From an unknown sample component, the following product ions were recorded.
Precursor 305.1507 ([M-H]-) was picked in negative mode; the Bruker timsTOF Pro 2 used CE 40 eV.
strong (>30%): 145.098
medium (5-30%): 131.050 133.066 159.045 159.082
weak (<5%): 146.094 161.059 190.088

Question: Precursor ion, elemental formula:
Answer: C16H21N2O4-
Question: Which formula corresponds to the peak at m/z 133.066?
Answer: C9H9O-
Question: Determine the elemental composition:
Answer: C16H22N2O4
Question: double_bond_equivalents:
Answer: 7
Question: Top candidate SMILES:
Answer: CN(C)CCN(CC(=O)O)C(=O)C1CCOc2ccccc21
